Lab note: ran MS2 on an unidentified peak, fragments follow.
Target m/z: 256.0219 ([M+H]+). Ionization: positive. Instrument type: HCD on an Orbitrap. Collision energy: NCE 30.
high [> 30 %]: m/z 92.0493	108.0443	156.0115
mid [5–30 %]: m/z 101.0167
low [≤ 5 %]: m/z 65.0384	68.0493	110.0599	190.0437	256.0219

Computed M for [M+H]+: 256.0219 - 1.0073 = 255.0146
The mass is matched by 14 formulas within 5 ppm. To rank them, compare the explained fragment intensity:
C6H10FN3O3S2 -0.5 ppm, 100%
C9H9N3O2S2 +3.9 ppm, 100%
C7H14NO3PS2 -2.5 ppm, 95%
C7H3F2N7S +3.0 ppm, 47%
C8H5F4NO4 -3.3 ppm, 47%
Fragment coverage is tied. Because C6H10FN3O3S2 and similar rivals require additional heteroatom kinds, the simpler C9H9N3O2S2 is chosen (+3.9 ppm; RDBE 7).
Fragment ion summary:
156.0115 C6H6NO2S+, loss of C3H4N2S
101.0167 C3H5N2S+, loss of C6H5NO2S
92.0493 C6H6N+, loss of C3H4N2O2S2
Here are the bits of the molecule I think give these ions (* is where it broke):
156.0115 *S(=O)(=O)c1ccc(N)cc1
101.0167 *Nc1nccs1
92.0493 *c1ccc(N)cc1
Q: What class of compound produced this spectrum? Benzenoids > Benzene and substituted derivatives > Benzenesulfonamides
Output: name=sulfathiazole; formula=C9H9N3O2S2; smiles=S(=O)(=O)(Nc1nccs1)c1ccc(N)cc1
